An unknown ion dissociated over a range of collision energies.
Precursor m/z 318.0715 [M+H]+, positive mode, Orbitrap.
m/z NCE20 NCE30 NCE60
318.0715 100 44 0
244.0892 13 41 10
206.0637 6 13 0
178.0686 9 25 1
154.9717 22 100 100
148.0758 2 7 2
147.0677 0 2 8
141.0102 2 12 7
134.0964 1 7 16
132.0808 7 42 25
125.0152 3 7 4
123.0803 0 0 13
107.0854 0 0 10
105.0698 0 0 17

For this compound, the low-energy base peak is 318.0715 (C17H17ClNOS+) and the high-energy base peak is 154.9717 (C7H4ClS+).
1. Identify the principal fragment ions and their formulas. 244.0892 C15H15ClN+; 206.0637 C11H12NOS+; 178.0686 C10H12NS+; 154.9717 C7H4ClS+; 134.0964 C9H12N+; 132.0808 C9H10N+; 105.0698 C8H9+
2. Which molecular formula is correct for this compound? C17H16ClNOS
3. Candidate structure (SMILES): Cc1cc(C)cc(N2C(=O)CSC2c2ccccc2Cl)c1
